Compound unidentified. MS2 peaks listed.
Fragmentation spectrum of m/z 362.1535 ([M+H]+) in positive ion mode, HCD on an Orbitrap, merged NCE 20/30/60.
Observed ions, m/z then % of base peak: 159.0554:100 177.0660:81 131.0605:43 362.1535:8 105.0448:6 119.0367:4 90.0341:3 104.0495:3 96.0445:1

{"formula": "C18H23N3O3S", "smiles": "Cc1nc(C(=O)N2CCS(=O)(=O)C3(CCCCC3)C2)c2ccccn12"}
